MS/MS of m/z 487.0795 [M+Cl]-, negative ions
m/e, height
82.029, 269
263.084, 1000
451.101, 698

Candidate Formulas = C23H15F3N4O3 (+1.0 ppm), C20H25ClN4O2S2 (-1.4 ppm), C14H29O12PS (-3.6 ppm); 172 CHNOPSFCl formulas within 5 ppm
Formula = C20H25ClN4O2S2
Smiles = CCCSc1ncc(Cl)c(C(=O)NC(CCSC)C(=O)Nc2ccc(C)cc2)n1
Instrument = Orbitrap ID-X
Collision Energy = NCE 15/20/60 merged
